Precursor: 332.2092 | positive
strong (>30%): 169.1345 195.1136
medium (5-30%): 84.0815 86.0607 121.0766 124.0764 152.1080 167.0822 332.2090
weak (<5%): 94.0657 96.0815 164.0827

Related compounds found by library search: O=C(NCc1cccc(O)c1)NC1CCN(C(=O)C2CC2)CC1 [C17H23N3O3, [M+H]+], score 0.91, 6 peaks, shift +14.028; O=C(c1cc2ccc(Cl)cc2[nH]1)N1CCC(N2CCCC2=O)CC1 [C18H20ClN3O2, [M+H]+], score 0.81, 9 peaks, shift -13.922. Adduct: [M+H]+. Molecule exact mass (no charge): 331.2008. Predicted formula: C17H25N5O2. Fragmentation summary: 195.1136 C10H15N2O2+, 169.1345 C9H17N2O+, 167.0822 C8H11N2O2+, 152.1080 C9H14NO+, 124.0764 C7H10NO+, 121.0766 C7H9N2+, 86.0607 C4H8NO+, 84.0815 C5H10N+. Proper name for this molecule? 4-(2-oxopyrrolidin-1-yl)-N-(4,5,6,7-tetrahydro-1H-indazol-6-yl)piperidine-1-carboxamide. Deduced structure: O=C(NC1CCc2cn[nH]c2C1)N1CCC(N2CCCC2=O)CC1. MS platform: Bruker timsTOF Pro 2. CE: 20/40/60 eV combined. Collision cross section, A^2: 172.5.
